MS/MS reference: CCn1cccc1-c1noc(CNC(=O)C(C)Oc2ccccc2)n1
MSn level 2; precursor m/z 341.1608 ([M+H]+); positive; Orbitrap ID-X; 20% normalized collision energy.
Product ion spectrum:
**TALL (over 30%)** 136.0869
**MEDIUM (5 to 30%)** 219.1238 206.0810 193.1334 193.1086 178.0862 163.0501 161.0960 150.0913 121.0648 56.0495
**SHORT (up to 5%)** 341.1579 220.1314 149.0230 95.0727
